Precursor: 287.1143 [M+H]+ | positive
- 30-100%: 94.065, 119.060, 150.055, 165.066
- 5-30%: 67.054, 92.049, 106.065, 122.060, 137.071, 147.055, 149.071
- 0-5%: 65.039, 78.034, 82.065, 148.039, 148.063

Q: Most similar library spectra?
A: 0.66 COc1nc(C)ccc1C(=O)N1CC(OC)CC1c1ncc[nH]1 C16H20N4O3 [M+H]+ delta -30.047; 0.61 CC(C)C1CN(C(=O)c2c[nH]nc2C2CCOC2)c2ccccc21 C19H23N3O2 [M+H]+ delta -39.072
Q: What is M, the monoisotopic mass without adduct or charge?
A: 286.1066
Q: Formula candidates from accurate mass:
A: C14H14N4O3 (+1.5 ppm), C11H15FN4O4 (-2.5 ppm), C9H15ClN8O (+4.5 ppm); 16 CHNOPSFCl formulas within 5 ppm
Q: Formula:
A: C14H14N4O3
Q: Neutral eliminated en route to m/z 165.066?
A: C6H6N2O
Q: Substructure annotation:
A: amide, alcohol, pyridine
Q: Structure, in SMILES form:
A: Cc1ncc(CO)c(C=NNC(=O)c2ccncc2)c1O
Q: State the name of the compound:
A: Pyridoxal isonicotinoyl hydrazone
Q: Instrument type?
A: Orbitrap ID-X
Q: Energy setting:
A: NCE 60%
